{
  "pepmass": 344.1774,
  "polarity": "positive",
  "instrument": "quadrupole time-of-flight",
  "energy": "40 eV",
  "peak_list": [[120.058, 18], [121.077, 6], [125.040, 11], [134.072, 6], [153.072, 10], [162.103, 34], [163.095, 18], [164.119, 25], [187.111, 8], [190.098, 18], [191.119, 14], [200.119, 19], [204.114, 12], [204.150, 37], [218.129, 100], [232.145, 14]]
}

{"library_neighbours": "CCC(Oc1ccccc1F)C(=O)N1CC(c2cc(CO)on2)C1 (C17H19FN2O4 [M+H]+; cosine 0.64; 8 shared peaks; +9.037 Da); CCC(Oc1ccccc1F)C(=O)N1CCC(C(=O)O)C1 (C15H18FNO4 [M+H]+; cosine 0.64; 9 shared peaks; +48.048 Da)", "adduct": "[M+H]+", "neutral_mass": "343.1696", "candidate_formulas": "C21H26ClNO (-0.5 ppm), C19H22FN3O2 (+1.5 ppm), C9H23F2N9OS (-3.8 ppm), C14H22F5N3O (+5.3 ppm), C14H20F3N7 (-9.0 ppm); 44 CHNOPSFCl formulas within 10 ppm", "formula": "C19H22FN3O2", "fragments": "218.129 C12H16N3O+, 153.072 C9H10FO+, 125.040 C7H6FO+", "rdbe": "10", "smiles": "CCC(Oc1ccccc1F)C(=O)Nc1cccnc1N1CCCC1"}
